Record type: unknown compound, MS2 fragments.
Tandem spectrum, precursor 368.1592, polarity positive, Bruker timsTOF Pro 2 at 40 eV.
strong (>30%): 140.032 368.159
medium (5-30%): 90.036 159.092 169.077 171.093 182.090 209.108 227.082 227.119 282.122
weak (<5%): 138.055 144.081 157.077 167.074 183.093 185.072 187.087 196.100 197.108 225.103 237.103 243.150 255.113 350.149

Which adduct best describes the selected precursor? [M+H]+
What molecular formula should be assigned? C18H20F3N3O2
Tentative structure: Cc1ccccc1-n1nccc1C1OCCC1C(=O)N(C)CC(F)(F)F
